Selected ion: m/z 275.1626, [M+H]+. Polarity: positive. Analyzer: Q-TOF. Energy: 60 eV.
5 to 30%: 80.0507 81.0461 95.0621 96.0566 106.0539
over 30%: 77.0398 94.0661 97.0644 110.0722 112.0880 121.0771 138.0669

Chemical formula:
C13H18N6O
Assigned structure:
Cc1cc(NC(=O)NC2CCc3[nH]ncc3C2)nn1C
Molecule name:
3-(1,5-dimethyl-1H-pyrazol-3-yl)-1-(4,5,6,7-tetrahydro-1H-indazol-5-yl)urea
